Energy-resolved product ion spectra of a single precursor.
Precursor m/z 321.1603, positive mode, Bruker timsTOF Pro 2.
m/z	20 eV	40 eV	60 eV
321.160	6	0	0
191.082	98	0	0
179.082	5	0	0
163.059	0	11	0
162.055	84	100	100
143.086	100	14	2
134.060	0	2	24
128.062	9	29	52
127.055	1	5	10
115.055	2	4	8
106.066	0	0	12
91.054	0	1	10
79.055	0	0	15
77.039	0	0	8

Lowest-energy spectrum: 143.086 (C11H11+) on top. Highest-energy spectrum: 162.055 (C9H8NO2+) on top.
ADDUCT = [M+H]+
FORMULA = C20H20N2O2
SMILES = O=C(c1cc2c([nH]c1=O)CCC2)N1CC=C(c2ccccc2)CC1
